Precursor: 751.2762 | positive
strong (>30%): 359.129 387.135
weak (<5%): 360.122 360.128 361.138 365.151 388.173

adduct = [2M+Na]+
formula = C19H17FN6O
instrument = Bruker timsTOF Pro 2
collision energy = 20/40/60 eV combined
ccs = 242.8
